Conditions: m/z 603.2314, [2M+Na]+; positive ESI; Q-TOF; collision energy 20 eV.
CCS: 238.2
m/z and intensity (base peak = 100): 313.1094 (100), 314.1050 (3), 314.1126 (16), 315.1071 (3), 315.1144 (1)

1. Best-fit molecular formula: C14H18N4OS
2. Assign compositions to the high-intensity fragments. 313.1094 C14H18N4NaOS+
